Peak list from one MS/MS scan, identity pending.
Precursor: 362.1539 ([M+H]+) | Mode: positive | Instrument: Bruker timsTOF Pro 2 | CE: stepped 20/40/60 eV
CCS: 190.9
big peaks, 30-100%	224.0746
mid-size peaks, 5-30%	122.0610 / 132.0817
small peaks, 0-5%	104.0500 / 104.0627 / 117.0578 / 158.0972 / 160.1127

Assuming [M+H]+, what neutral mass results? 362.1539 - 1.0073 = 361.1466 Da.
77 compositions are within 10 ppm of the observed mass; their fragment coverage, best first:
C11H23N9OS2 -0.2 ppm, 100%
C18H21ClFN5 -0.9 ppm, 100%
C18H23N3O3S +1.7 ppm, 100%
No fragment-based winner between C18H23N3O3S and C11H23N9OS2; C18H23N3O3S is assigned (+1.7 ppm, RDBE 9).
Major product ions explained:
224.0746 C11H14NO2S+, loss of C7H10N2O
158.0972 C11H12N+, loss of C7H12N2O3S
132.0817 C9H10N+, loss of C9H14N2O3S
122.0610 C7H8NO+, loss of C11H16N2O2S
104.0627 C8H8+, loss of C10H16N3O3S
Fragment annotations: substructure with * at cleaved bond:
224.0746 *C(C)c1ccc(N2CCCS2(=O)=O)cc1
122.0610 *C(=O)c1[nH]c(C)cc1C
104.0627 *c1ccc(C(*)C)cc1
The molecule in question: N-{1-[4-(1,1-dioxo-1lambda6,2-thiazolidin-2-yl)phenyl]ethyl}-3,5-dimethyl-1H-pyrrole-2-carboxamide (C18H23N3O3S), SMILES Cc1cc(C)c(C(=O)NC(C)c2ccc(N3CCCS3(=O)=O)cc2)[nH]1.
